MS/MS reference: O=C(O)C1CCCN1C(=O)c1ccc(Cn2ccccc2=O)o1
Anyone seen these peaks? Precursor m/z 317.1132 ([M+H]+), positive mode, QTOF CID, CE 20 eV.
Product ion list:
222.0770 (100), 194.0816 (17), 178.0863 (14), 149.1080 (21), 97.0290 (5), 96.0449 (18), 70.0654 (8)
Collision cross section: 166.3
